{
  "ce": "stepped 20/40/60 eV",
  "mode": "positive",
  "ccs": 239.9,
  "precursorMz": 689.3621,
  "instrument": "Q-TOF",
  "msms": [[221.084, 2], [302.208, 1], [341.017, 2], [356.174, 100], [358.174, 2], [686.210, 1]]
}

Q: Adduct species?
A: [2M+Na]+
Q: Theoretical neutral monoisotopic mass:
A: 333.1853
Q: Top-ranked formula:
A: C18H24FN3O2
